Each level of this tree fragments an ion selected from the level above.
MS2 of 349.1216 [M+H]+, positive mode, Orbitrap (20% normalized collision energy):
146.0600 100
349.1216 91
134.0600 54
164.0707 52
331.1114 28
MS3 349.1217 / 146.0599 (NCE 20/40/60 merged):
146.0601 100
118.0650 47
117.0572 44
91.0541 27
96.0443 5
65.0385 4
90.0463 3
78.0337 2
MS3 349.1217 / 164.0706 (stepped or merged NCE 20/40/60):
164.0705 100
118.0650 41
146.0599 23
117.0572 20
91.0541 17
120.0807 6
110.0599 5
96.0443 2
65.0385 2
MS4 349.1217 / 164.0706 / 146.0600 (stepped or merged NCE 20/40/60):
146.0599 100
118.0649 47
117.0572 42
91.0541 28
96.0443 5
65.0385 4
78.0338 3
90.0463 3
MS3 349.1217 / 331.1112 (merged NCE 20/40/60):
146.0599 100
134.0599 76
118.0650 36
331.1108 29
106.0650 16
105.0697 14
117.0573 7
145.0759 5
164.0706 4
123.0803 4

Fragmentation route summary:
C17H21N2O4S+, minus C8H13NO3S gives C9H8NO+
C17H21N2O4S+, minus C8H11NO2S gives C9H10NO2+, minus H2O gives C9H8NO+
C17H21N2O4S+, minus H2O gives C17H19N2O3S+
formula	C17H20N2O4S
smiles	c1(C)ccc(C)c(S(=O)(=O)NCC(Cc2ccccn2)C(=O)O)c1
